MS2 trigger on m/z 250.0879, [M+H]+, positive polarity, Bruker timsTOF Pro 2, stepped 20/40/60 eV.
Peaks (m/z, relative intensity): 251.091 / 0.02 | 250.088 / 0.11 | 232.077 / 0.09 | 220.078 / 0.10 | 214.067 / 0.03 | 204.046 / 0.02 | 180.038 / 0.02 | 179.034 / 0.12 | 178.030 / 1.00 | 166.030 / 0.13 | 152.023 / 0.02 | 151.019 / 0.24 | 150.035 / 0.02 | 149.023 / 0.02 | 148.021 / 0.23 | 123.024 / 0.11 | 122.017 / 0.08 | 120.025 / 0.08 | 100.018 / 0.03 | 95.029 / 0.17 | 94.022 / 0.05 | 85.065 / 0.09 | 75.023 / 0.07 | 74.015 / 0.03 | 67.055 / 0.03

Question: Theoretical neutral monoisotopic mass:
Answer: 249.0801
Question: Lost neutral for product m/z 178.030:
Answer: C4H8O
Question: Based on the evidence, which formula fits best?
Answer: C13H12FNO3
Question: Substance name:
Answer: 5-fluoro-2-[(oxolan-3-yl)methyl]-2,3-dihydro-1H-isoindole-1,3-dione
Question: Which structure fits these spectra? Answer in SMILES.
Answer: O=C1c2ccc(F)cc2C(=O)N1CC1CCOC1
